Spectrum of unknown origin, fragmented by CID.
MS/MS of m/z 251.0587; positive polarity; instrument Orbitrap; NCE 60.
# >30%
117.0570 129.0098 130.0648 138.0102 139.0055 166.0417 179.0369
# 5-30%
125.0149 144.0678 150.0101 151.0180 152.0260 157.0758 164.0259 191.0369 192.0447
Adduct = [M+H]+
Neutral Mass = 250.0509
Formula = C12H11ClN2O2
Rdbe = 8
Groups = carboxylic acid, benzene ring, pyrazole, aryl chloride
Smiles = CCc1c(C(=O)O)cnn1-c1ccc(Cl)cc1
